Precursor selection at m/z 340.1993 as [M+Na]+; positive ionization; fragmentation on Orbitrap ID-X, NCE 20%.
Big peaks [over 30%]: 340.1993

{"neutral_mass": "317.2103", "candidate_formulas": "C18H27N3O2 (-0.8 ppm), C13H28ClN7 (+1.9 ppm), C11H27N9S (-2.9 ppm), C11H24FN9O (+4.1 ppm), C15H28FN3O3 (-4.4 ppm); 7 CHNOPSFCl formulas within 5 ppm", "formula": "C18H27N3O2"}
